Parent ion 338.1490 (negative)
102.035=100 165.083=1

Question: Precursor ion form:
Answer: [M-H]-
Question: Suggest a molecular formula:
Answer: C17H20F3N3O
Question: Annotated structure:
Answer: C1CN(CC(F)(F)F)CCC1CCNC(=O)c1cccc(C#N)c1
Question: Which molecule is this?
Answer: 3-cyano-N-{2-[1-(2,2,2-trifluoroethyl)piperidin-4-yl]ethyl}benzamide
Question: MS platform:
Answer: Bruker timsTOF Pro 2
Question: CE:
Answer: 40 eV
Question: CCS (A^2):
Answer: 192.5
